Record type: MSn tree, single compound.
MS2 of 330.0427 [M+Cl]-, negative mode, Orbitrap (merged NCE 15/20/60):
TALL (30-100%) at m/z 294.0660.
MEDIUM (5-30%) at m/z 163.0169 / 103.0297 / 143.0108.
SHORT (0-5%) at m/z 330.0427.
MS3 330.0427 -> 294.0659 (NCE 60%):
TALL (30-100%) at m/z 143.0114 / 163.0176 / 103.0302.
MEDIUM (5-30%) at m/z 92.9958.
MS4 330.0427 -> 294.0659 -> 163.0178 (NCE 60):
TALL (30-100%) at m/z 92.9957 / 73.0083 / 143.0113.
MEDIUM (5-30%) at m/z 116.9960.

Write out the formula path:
C14H9ClF4N3- -(ClH)-> C14H8F4N3- -(C7H5N3)-> C7H3F4-
- Assigned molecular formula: C14H9F4N3
- What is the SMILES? N#Cc1ccc(NCc2cc(F)cc(C(F)(F)F)c2)cn1
